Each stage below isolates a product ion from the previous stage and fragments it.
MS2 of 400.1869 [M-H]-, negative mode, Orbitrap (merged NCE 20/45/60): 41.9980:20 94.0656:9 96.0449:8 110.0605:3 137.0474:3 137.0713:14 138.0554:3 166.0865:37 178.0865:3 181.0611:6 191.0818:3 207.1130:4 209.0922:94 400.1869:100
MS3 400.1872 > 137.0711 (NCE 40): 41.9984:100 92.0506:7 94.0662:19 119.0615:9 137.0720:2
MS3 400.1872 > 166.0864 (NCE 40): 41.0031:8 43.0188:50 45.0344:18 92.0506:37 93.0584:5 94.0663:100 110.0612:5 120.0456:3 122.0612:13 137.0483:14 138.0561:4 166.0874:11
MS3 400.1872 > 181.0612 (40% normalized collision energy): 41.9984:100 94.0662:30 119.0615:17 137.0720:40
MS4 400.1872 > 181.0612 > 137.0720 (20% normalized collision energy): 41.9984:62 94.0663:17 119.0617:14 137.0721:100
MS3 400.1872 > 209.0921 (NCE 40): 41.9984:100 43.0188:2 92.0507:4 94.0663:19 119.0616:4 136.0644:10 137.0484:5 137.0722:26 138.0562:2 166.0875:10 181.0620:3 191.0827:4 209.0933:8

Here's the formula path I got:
C21H26N3O5- -(C14H17NO4)-> C7H9N2O-
C21H26N3O5- -(C12H14N2O3)-> C9H12NO2-
C21H26N3O5- -(C13H17NO2)-> C8H9N2O3- -(CO2)-> C7H9N2O-
C21H26N3O5- -(C11H13NO2)-> C10H13N2O3-
Question: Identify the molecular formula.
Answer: C21H27N3O5
Question: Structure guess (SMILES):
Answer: CCOC(=O)c1c(C)[nH]c(C(=O)N2CCCC(C(=O)NCc3ccco3)C2)c1C
Question: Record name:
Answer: ETHYL 5-(3-{[(FURAN-2-YL)METHYL]CARBAMOYL}PIPERIDINE-1-CARBONYL)-2,4-DIMETHYL-1H-PYRROLE-3-CARBOXYLATE
